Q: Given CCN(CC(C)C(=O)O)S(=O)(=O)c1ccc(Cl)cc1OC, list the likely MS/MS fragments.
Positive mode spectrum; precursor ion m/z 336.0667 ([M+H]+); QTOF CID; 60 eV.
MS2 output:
74.016 <3> = C6H2+; 75.023 <11> = C6H3+; 77.039 <19> = C6H5+; 84.984 <3>; 93.034 <5> = C6H5O+; 94.042 <9>; 97.992 <4>; 111.000 <100> = C6H4Cl+; 113.016 <4> = C6H6Cl+; 125.987 <43>;
129.011 <9> = C6H6ClO+; 139.006 <4>; 157.005 <7>
Collision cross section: 166.8
